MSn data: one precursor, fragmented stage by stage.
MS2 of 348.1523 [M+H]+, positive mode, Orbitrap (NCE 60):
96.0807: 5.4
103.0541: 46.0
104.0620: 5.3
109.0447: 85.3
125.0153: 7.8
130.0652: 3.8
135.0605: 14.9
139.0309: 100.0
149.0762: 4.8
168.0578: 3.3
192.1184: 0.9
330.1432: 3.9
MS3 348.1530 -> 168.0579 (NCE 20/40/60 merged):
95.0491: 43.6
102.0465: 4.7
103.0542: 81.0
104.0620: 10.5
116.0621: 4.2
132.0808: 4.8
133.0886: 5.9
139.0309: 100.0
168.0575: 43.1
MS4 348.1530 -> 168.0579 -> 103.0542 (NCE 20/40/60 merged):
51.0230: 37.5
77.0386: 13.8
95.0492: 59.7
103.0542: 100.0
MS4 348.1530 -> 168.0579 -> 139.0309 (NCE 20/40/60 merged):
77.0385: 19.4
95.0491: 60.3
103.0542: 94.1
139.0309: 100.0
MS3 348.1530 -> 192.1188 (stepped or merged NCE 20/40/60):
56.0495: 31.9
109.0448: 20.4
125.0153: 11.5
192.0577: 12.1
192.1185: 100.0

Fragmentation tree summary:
C20H24ClFNO+ -(C11H13FO)-> C9H11ClN+ -(CH4ClN)-> C8H7+
C20H24ClFNO+ -(C11H13FO)-> C9H11ClN+ -(CH3N)-> C8H8Cl+
C20H24ClFNO+ -(C8H9ClO)-> C12H15FN+
Predicted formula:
C20H23ClFNO
Assigned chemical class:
Organoheterocyclic compounds > Piperidines > Benzylpiperidines
Compound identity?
Eliprodil
Please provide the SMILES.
OC(CN1CCC(Cc2ccc(F)cc2)CC1)c1ccc(Cl)cc1
